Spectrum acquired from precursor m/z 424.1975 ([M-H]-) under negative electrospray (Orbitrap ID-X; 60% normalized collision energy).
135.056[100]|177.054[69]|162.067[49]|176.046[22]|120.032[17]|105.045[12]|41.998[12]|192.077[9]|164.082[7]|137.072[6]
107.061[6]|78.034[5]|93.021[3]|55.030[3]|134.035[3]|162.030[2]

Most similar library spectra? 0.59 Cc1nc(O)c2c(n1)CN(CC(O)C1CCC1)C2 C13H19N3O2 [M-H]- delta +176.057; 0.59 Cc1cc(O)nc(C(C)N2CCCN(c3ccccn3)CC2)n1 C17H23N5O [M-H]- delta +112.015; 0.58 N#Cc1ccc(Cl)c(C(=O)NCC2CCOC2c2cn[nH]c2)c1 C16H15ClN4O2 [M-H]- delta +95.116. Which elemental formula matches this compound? C22H27N5O4. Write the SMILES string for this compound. C1COCCN1CCc1ccc(NC(=O)c2cc3c(=O)n(C)c(=O)n(C)c3n2C)cc1.
